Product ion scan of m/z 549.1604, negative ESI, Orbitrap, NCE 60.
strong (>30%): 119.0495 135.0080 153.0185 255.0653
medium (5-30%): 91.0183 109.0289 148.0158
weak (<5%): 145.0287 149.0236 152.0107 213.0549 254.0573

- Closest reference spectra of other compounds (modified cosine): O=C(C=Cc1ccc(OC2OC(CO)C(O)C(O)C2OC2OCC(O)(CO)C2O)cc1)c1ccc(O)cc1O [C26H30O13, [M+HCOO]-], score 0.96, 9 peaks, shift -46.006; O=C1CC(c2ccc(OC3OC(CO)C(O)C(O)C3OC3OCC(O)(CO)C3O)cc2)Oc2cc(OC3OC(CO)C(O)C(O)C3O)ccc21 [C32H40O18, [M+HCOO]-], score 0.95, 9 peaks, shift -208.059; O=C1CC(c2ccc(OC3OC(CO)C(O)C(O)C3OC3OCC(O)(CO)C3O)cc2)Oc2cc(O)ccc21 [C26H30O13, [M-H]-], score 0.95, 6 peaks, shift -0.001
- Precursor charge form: [M-H]-
- Formula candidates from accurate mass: C26H30O13 (-1.8 ppm), C18H30F4N6O5S2 (+3.9 ppm), C15H32ClF5N8O2S2 (-3.9 ppm); 313 CHNOPSFCl formulas within 5 ppm
- Write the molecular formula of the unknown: C26H30O13
- Class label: Flavonoids
- Translate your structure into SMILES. O=C(C=Cc1ccc(O)cc1)c1ccc(OC2OC(CO)C(O)C(O)C2OC2OCC(O)(CO)C2O)cc1O
- Assigned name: Licraside
- Name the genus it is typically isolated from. Glycyrrhiza
